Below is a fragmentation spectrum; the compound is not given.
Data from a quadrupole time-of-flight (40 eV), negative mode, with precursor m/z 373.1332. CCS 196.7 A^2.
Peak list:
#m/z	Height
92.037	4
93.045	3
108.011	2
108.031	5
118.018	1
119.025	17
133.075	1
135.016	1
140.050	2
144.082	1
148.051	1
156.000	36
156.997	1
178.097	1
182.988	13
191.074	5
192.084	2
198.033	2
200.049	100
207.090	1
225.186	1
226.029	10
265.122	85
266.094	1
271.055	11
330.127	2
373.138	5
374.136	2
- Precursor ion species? [M-H]-
- Identify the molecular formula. C18H22N4O3S
- Give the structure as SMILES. CN(C(=O)Nc1ccc(S(=O)(=O)N(C)C)cn1)C1CCc2ccccc21
- Compound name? 3-(2,3-dihydro-1H-inden-1-yl)-1-[5-(dimethylsulfamoyl)pyridin-2-yl]-3-methylurea
